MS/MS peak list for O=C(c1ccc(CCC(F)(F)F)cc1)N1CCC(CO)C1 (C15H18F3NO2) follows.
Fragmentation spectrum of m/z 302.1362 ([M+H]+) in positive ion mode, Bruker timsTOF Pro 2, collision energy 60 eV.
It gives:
201.055:62 173.058:22 133.046:26 109.045:999 83.030:65
